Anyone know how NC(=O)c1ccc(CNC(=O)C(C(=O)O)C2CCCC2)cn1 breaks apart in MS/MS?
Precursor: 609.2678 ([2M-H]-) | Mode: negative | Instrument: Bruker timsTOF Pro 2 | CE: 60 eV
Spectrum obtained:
260.141(100)
217.134(17)
121.040(8)
150.067(5)
176.046(2)
CCS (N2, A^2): 258.4
